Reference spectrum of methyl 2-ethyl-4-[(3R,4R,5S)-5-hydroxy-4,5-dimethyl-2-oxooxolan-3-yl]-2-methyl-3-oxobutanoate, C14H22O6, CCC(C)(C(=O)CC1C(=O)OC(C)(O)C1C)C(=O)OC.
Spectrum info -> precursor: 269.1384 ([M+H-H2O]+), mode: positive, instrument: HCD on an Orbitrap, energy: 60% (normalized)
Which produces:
#m/z	Intensity [%]	assignment
111.0437	100.0	C6H7O2+
43.0177	73.7	C2H3O+
97.0645	30.3	C6H9O+
149.0959	26.1	C10H13O+
55.0540	23.2	C4H7+
81.0696	17.6	C6H9+
79.0539	16.2	C6H7+
83.0488	13.0	C5H7O+
